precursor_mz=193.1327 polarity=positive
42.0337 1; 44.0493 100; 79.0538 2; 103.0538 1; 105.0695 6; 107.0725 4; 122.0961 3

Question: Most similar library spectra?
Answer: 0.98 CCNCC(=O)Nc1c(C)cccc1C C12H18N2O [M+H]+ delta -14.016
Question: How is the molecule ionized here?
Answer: [M+H]+
Question: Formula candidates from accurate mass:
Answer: C11H16N2O (-4.4 ppm)
Question: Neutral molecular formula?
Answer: C11H16N2O
Question: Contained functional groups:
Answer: amide, primary amine, benzene ring
Question: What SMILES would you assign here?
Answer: Cc1cccc(C)c1NC(=O)C(C)N
Question: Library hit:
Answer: tocainide
Question: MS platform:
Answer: Orbitrap ID-X
Question: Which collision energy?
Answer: NCE 60%
